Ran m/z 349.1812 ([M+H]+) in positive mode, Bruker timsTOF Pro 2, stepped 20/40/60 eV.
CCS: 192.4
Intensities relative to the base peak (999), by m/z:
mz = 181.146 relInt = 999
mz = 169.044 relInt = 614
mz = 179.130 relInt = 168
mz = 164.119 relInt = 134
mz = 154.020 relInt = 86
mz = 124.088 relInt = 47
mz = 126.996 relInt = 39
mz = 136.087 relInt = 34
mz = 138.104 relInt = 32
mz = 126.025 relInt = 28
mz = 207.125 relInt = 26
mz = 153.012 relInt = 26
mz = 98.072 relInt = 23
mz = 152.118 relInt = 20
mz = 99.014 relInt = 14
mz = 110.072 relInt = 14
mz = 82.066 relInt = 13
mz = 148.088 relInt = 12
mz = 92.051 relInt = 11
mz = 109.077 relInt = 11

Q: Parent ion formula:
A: C16H25N6OS+
Q: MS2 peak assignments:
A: 181.146 C9H17N4+, 179.130 C9H15N4+, 169.044 C7H9N2OS+, 164.119 C9H14N3+, 138.104 C7H12N3+, 136.087 C7H10N3+, 126.996 C4H3N2OS+, 124.088 C6H10N3+
Q: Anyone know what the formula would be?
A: C16H24N6OS
Q: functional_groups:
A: urea, piperidine, thiazole
Q: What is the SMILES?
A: CCc1nc(C2CCN(C(=O)Nc3ncc(C(C)C)s3)CC2)n[nH]1
